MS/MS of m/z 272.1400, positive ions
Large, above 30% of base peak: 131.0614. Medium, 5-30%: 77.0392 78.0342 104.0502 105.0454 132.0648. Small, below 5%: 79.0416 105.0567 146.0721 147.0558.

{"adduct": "[M+H]+", "formula": "C15H17N3O2", "smiles": "c1cc(C2(c3noc(C4CCCO4)n3)CCC2)ccn1", "instrument": "Bruker timsTOF Pro 2", "collision_energy": "60 eV", "ccs": "170.2"}
